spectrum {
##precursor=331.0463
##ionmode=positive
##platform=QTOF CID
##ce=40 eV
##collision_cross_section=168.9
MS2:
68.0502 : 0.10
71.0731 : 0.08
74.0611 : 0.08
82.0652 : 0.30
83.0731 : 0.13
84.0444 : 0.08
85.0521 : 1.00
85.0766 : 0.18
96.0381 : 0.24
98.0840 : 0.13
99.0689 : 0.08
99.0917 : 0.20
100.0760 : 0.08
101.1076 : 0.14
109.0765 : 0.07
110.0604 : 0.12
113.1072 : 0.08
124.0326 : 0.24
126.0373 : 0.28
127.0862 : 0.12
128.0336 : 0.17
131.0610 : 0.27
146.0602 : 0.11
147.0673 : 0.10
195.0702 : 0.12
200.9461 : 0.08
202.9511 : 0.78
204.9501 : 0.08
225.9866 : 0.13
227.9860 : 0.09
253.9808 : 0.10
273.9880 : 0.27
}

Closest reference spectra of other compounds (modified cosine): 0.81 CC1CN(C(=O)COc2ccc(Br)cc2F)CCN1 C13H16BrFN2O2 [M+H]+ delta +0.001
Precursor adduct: [M+H]+
Write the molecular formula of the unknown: C13H16BrFN2O2
What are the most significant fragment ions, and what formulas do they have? 202.9511 C7H5BrFO+, 85.0521 C4H7NO+, 82.0652 C5H8N+
Neutral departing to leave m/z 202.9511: C6H12N2O
Structural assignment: CC1CNCCN1C(=O)COc1ccc(Br)cc1F
